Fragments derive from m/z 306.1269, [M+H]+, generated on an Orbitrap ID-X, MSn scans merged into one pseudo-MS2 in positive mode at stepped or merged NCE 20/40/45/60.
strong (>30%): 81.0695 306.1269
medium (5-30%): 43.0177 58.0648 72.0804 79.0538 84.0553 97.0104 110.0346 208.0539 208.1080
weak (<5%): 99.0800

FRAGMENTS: 97.0104 C5H5S+, 81.0695 C6H9+, 43.0177 C2H3O+
FORMULA: C15H19N3O2S
GROUPS: amide; thiophene; pyrazole
SMILES: O=C(Cc1ccsc1)Nc1cnn(CC2CCCCO2)c1
